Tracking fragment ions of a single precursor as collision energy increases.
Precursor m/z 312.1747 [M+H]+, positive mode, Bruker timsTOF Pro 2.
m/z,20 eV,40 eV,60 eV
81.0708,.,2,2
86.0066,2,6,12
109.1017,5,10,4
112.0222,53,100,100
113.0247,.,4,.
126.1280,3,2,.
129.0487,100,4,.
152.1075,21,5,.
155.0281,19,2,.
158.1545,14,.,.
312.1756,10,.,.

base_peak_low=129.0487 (C5H9N2S+); base_peak_high=112.0222 (C5H6NS+)
Fragments	158.1545 C9H20NO+, 155.0281 C6H7N2OS+, 152.1075 C9H14NO+, 129.0487 C5H9N2S+, 112.0222 C5H6NS+, 109.1017 C8H13+, 86.0066 C3H4NS+
Formula	C15H25N3O2S
Smiles	COCCC1(CNC(=O)NC(C)c2nccs2)CCCC1
